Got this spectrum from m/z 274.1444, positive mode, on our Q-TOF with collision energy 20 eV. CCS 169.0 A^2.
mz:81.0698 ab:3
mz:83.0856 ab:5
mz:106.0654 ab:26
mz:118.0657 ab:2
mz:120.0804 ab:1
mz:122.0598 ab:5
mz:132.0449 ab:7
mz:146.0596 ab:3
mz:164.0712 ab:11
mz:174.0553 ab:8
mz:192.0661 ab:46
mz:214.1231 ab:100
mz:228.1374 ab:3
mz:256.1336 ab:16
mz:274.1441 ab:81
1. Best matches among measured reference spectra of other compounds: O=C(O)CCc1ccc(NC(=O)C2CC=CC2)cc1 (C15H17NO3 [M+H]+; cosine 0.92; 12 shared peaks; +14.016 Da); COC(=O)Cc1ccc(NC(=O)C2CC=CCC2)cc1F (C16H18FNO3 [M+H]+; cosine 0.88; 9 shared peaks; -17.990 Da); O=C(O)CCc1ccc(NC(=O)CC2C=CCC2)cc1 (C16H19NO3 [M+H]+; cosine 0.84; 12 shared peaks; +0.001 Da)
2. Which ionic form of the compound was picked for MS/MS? [M+H]+
3. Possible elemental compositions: C11H22F3NOS (-1.1 ppm), C13H20FNO4 (-1.9 ppm), C16H19NO3 (+2.3 ppm); 13 CHNOPSFCl formulas within 10 ppm
4. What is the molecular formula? C16H19NO3
5. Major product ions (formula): 256.1336 C16H18NO2+, 214.1231 C14H16NO+, 192.0661 C10H10NO3+, 164.0712 C9H10NO2+, 106.0654 C7H8N+
6. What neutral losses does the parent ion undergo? H2O (water) to 256.1336, C2H4O2 (acetic acid) to 214.1231
7. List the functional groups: carboxylic acid; amide; benzene ring
8. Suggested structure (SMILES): O=C(O)CCc1ccc(NC(=O)C2CC=CCC2)cc1
